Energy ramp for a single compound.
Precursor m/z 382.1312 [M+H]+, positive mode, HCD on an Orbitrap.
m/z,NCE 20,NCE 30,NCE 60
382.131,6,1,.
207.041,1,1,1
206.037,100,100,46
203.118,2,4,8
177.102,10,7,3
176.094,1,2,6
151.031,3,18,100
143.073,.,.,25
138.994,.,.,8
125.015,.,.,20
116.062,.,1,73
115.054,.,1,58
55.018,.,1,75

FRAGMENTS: 206.037 C11H9ClNO+; 143.073 C10H9N+; 125.015 C7H6Cl+; 116.062 C9H8+; 115.054 C9H7+; 55.018 C3H3O+
FORMULA: C21H20ClN3O2
SMILES: CC(Nc1ccc2c(c1)CCCC(=O)N2)c1ncc(-c2ccc(Cl)cc2)o1
